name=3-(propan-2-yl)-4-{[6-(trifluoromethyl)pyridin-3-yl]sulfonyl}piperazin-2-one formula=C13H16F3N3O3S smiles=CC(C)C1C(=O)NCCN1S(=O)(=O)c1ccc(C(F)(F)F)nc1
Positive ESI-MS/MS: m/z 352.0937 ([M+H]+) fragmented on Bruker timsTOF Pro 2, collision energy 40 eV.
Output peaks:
84.082 97
113.109 4
114.116 41
126.015 4
146.022 100
209.982 12
253.026 25
324.101 35
Collision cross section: 171.9
